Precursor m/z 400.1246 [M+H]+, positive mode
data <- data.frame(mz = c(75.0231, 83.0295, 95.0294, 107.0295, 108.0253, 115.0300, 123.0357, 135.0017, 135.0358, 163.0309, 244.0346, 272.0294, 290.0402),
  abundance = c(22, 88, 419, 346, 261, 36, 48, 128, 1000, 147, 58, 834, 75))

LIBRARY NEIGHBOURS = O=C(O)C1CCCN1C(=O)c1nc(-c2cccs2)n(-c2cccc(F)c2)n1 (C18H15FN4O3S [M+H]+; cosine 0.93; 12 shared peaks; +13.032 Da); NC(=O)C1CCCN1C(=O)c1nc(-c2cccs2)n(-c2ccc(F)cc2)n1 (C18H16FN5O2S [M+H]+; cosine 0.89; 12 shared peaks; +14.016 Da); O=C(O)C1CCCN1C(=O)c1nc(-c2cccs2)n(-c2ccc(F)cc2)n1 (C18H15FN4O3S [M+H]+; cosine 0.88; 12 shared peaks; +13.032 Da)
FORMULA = C19H18FN5O2S
FRAGMENTS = 272.0294 C13H7FN3OS+; 135.0017 C6H3N2S+; 95.0294 C6H4F+
RDBE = 13
SMILES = CNC(=O)C1CCCN1C(=O)c1nc(-c2cccs2)n(-c2cccc(F)c2)n1
INSTRUMENT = Bruker timsTOF Pro 2
COLLISION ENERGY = 60 eV
CCS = 193.3
